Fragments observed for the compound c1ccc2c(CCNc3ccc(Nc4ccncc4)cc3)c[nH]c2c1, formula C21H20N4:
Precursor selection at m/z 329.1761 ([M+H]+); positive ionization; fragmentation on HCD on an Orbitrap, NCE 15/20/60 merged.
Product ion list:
strong (>30%): 170.0841 198.1027 329.1761
medium (5-30%): 144.0808 171.0918 185.0950 186.1028 199.1106
